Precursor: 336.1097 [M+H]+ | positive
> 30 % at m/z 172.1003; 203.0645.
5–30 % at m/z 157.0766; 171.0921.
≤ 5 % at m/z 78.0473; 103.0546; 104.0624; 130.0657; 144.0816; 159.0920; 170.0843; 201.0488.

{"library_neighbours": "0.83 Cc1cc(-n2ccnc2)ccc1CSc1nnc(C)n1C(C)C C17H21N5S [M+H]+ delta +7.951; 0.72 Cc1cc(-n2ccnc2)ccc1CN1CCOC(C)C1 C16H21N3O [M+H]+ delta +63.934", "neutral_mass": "335.1016", "formula": "C15H15F2N5S", "fragments": "203.0645 C11H11N2S+; 171.0921 C11H11N2+; 157.0766 C10H9N2+", "smiles": "Cc1cc(-n2ccnc2)ccc1CSc1nnc(C(F)F)n1C", "instrument": "Bruker timsTOF Pro 2", "collision_energy": "40 eV", "ccs": "176.2"}
